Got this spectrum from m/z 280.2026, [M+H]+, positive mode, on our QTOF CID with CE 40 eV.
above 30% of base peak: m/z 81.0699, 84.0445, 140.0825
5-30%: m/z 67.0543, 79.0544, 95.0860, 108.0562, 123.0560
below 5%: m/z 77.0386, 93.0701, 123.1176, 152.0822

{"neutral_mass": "279.1947", "fragments": "140.0825 C6H10N3O+; 84.0445 C4H6NO+; 81.0699 C6H9+", "formula": "C15H25N3O2", "groups": "alcohol; methoxy; aniline nitrogen; pyrimidine", "smiles": "COc1cc(C)nc(NC(CCO)C2CCCCC2)n1", "name": "3-cyclohexyl-3-[(4-methoxy-6-methylpyrimidin-2-yl)amino]propan-1-ol"}
